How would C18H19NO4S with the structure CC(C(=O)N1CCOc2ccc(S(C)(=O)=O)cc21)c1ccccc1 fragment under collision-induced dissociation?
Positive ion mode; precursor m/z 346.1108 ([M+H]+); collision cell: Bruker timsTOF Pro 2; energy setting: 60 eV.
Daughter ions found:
#m/z | Abund
77.040 | 17
79.055 | 15
103.055 | 17
105.071 | 100
106.065 | 3
120.045 | 19
134.061 | 4
135.069 | 13
